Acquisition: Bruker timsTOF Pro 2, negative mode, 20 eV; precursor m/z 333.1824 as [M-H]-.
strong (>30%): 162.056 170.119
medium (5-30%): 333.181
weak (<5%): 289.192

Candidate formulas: C18H26N2O4 (+1.3 ppm), C15H27FN2O5 (-2.2 ppm), C18H26F4O (-6.9 ppm), C8H25ClF2N10 (-7.0 ppm), C16H25F3N2O2 (+8.6 ppm); 28 CHNOPSFCl formulas within 10 ppm
Provide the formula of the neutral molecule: C18H26N2O4
Exercise: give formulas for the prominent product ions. 170.119 C9H16NO2-, 162.056 C9H8NO2-
Assigned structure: Cc1cc(C)c(CC(=O)NC(C(=O)O)C2CCCCCC2)c(=O)[nH]1
